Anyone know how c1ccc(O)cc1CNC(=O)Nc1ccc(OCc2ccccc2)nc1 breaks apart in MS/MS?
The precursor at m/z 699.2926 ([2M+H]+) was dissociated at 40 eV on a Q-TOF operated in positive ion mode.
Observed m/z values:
350.150:1.00 [C20H20N3O3+]
91.055:0.35 [C7H7+]
201.104:0.15 [C12H13N2O+]
184.074:0.07
197.096:0.05
227.084:0.04
137.035:0.03 [C6H5N2O2+]
154.062:0.03 [C6H8N3O2+]
111.055:0.02 [C5H7N2O+]
